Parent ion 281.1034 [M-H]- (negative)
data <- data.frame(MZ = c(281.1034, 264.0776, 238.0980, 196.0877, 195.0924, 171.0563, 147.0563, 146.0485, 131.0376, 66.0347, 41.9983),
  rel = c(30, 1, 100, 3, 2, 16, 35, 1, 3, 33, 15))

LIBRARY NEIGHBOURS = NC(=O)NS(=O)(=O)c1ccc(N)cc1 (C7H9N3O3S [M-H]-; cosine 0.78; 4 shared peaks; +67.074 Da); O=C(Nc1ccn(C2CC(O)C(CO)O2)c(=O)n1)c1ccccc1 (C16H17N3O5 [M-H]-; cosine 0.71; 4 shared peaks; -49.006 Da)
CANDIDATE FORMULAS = C14H18O6 (+1.2 ppm), C8H11FN10O (+1.9 ppm), C15H14N4O2 (-3.5 ppm), C8H19FN6S2 (+3.6 ppm), C8H19N4O5P (+4.9 ppm); 14 CHNOPSFCl formulas within 5 ppm
FORMULA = C15H14N4O2
FRAGMENTS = 238.0980 C14H12N3O-, 196.0877 C12H10N3-, 171.0563 C10H7N2O-, 147.0563 C8H7N2O-, 131.0376 C8H5NO-, 66.0347 C4H4N-, 41.9983 CNO-
NEUTRAL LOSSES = CHNO (isocyanic acid) to 238.0980
RDBE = 11
SMILES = CC(=C1C(=O)Nc2ccc(NC(N)=O)cc21)c1ccc[nH]1
INSTRUMENT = Orbitrap ID-X, MSn scans merged into one pseudo-MS2
COLLISION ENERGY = stepped or merged NCE 20/30/40/60
